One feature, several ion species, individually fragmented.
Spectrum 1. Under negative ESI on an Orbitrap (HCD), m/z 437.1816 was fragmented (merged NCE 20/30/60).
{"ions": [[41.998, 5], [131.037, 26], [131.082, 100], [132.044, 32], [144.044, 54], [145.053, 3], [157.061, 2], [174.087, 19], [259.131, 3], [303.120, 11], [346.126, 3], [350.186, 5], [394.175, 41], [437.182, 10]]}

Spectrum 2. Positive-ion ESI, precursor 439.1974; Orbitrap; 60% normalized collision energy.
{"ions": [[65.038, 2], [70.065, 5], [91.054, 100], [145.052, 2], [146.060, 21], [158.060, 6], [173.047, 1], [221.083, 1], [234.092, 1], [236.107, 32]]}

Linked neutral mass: 438.1889 from 437.1816 as [M-H]-, 438.1901 from 439.1974 as [M+H]+
{"formula": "C23H26N4O5", "fragments": "from the [M+H]+ precursor, 236.107 C16H14NO+, 158.060 C10H8NO+, 146.060 C9H8NO+, 91.054 C7H7+, 70.065 C4H8N+", "class": "Amino acids, peptides, and analogues", "smiles": "NC(=O)NCCCC(NC(=O)Cn1ccc2ccc(OCc3ccccc3)cc21)C(=O)O", "name": "EiM08-12174"}
